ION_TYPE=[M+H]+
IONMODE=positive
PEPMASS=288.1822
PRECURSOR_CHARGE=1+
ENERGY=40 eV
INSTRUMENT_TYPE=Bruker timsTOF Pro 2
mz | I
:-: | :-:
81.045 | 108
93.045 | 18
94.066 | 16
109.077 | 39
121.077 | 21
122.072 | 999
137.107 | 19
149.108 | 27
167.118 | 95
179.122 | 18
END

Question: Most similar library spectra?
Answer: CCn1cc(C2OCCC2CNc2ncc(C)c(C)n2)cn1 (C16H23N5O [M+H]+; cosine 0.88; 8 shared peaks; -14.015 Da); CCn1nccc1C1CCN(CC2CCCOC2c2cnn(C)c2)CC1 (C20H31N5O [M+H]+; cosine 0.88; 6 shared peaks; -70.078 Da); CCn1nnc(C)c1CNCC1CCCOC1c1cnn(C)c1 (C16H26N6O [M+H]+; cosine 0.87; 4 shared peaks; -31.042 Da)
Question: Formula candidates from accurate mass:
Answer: C7H23ClFN9 (+0.1 ppm), C15H21N5O (+1.1 ppm), C9H23F2N5O3 (-6.9 ppm); 9 CHNOPSFCl formulas within 10 ppm
Question: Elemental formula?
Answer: C15H21N5O
Question: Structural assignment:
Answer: CCn1cc(C2OCCC2CNc2ccnc(C)n2)cn1
